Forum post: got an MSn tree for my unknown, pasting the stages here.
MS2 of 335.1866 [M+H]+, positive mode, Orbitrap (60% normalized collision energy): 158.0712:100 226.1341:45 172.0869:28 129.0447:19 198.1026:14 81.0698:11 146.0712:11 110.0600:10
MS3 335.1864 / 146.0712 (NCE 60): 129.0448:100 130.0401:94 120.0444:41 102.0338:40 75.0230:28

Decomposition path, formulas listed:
C20H23N4O+, minus C12H15NO gives C8H8N3+
What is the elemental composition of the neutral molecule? C20H22N4O
Which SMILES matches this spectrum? C1CC(COc2ncccc2C)CCN1c1ncnc2ccccc12
